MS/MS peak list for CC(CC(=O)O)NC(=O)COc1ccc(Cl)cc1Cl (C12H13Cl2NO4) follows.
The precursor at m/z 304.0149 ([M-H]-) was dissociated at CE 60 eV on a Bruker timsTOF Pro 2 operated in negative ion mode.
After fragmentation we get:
# mz	Relative %	label
89.0037	14	C6HO-
123.9961	26
124.9802	39	C6H2ClO-
159.9727	28
160.9572	100	C6H3Cl2O-
